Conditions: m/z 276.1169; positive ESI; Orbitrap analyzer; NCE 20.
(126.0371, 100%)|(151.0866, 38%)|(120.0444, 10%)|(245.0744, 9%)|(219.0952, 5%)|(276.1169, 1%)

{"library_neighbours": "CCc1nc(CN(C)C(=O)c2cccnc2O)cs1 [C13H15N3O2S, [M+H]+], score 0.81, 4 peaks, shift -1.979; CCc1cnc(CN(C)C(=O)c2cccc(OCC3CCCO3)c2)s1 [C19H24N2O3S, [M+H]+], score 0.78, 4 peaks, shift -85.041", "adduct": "[M+H]+", "formula": "C14H17N3OS", "precursor_ion": "C14H18N3OS+", "fragments": "151.0866 C8H11N2O+; 126.0371 C6H8NS+; 120.0444 C7H6NO+", "smiles": "CNC(=O)c1ccc(NCc2nc(C)c(C)s2)cc1"}
